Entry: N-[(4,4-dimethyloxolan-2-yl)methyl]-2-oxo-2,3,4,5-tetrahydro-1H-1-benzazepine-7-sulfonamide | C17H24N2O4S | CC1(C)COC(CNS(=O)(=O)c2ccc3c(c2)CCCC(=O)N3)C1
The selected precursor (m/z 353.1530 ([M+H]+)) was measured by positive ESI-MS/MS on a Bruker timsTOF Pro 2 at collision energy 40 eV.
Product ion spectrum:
Product m/z: 118.066,132.082,133.066,142.066,148.077,160.077,176.072,224.038
int: 41,61,34,29,44,100,50,41
ion: C8H8N+,C9H10N+,-,C10H8N+,C9H10NO+,C10H10NO+,-,C10H10NO3S+
CCS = 195.9
